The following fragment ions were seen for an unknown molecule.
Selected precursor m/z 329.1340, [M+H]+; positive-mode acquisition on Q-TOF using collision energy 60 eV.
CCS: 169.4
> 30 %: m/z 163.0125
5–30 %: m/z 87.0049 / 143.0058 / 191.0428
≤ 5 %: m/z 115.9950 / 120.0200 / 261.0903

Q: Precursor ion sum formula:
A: C13H16F3N6O+
Q: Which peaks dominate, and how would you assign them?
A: 261.0903 C11H10FN6O+, 191.0428 C7H6F3N2O+, 163.0125 C5H2F3N2O+, 143.0058 C5HF2N2O+
Q: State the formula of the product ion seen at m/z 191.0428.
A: C7H6F3N2O+
Q: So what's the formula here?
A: C13H15F3N6O
Q: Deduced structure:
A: CCn1cc(C(=O)Nc2nnc3n2CCCC3)c(C(F)(F)F)n1
